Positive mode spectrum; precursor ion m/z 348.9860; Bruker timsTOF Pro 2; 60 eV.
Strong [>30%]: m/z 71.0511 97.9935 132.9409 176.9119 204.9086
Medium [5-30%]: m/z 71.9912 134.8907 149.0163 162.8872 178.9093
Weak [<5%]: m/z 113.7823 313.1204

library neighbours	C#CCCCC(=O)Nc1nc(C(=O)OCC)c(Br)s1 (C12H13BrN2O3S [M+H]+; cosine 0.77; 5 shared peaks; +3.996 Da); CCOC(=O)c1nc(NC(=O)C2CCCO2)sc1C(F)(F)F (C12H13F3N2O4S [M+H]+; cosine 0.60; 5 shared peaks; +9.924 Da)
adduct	[M+H]+
formula	C11H13BrN2O4S
precursor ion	C11H14BrN2O4S+
rdbe	6
groups	ester, amide, thiazole, aryl bromide
smiles	CCOC(=O)c1nc(NC(=O)C2CCCO2)sc1Br
